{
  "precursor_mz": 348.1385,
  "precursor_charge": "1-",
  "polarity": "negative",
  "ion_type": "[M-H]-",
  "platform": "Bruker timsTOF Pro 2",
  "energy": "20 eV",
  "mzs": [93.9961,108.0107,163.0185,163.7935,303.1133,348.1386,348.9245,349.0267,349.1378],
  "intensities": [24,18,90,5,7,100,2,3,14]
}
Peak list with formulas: 163.0185 C4H7N2O3S-, 93.9961 CH4NO2S-. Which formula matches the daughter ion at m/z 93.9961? CH4NO2S-. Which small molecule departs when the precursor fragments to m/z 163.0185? C13H15N. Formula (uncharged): C17H23N3O3S. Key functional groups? sulfonamide; urea; benzene ring; pyrrolidine. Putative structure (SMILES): CNS(=O)(=O)CCNC(=O)N1C2C=C(c3ccccc3)CC1CC2.
